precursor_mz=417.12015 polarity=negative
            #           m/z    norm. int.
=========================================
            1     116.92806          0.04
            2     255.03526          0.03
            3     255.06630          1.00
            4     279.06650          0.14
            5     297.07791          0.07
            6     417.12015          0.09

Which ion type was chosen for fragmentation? [M-H]-. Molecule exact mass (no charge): 418.1264. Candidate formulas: C21H22O9 (+2.5 ppm), C13H26N2O11S (+4.1 ppm), C15H23FN6O3S2 (+4.1 ppm); 104 CHNOPSFCl formulas within 5 ppm. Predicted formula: C21H22O9. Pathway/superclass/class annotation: Shikimates and Phenylpropanoids > Flavonoids. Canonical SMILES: O=C1CC(c2ccccc2)Oc2cc(OC3OC(CO)C(O)C(O)C3O)cc(O)c21. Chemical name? Pinocembrin-7-O-D-glucoside. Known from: Viscum articulatum, Viscum coloratum. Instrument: Orbitrap ID-X. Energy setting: NCE 20.
